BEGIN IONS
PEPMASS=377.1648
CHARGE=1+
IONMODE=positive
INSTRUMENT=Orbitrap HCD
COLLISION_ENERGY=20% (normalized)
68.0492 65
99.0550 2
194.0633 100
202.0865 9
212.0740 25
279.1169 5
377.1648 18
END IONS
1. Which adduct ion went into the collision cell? [M+H]+
2. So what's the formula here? C18H24N4O3S
3. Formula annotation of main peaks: 279.1169 C14H19N2O2S+, 194.0633 C10H12NOS+, 68.0492 C4H6N+
4. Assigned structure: CCc1nnc(C2CC(O)CN2C(=O)c2sc(C3CCCC3)nc2C)o1
5. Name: (3R,5R)-1-(2-cyclopentyl-4-methyl-1,3-thiazole-5-carbonyl)-5-(5-ethyl-1,3,4-oxadiazol-2-yl)pyrrolidin-3-ol
